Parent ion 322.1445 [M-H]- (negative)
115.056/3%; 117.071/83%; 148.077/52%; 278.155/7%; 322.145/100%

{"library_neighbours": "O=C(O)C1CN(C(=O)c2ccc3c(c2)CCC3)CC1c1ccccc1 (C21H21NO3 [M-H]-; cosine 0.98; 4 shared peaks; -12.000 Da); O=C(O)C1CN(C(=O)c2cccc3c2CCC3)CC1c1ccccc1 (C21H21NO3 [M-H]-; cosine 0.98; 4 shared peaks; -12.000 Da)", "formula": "C20H21NO3", "fragments": "278.155 C19H20NO-; 148.077 C9H10NO-; 117.071 C9H9-", "smiles": "Cc1cccc(C(=O)N2CC(C(=O)O)C(c3ccccc3)C2)c1C", "name": "rac-(3R,4R)-1-(2,3-dimethylbenzoyl)-4-phenylpyrrolidine-3-carboxylic acid", "instrument": "Bruker timsTOF Pro 2", "collision_energy": "stepped 20/40/60 eV", "ccs": "194.3"}
